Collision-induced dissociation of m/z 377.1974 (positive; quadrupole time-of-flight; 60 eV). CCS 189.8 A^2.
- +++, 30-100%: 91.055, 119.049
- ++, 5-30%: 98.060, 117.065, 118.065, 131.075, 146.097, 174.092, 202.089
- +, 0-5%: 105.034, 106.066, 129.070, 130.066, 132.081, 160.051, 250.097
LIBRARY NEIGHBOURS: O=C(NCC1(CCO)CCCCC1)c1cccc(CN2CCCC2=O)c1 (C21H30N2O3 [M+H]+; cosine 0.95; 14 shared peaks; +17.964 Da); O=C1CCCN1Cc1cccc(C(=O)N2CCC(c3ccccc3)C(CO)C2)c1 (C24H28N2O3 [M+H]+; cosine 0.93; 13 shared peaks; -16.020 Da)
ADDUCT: [M+H]+
CANDIDATE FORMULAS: C22H24N4O2 (+0.5 ppm), C17H27F3N4S (-1.9 ppm), C10H30ClN8O3P (+9.1 ppm); 69 CHNOPSFCl formulas within 10 ppm
FORMULA: C22H24N4O2
RDBE: 13
SMILES: CCCn1c(NC(=O)c2cccc(CN3CCCC3=O)c2)nc2ccccc21
NAME: 3-[(2-oxopyrrolidin-1-yl)methyl]-N-(1-propyl-1H-1,3-benzodiazol-2-yl)benzamide
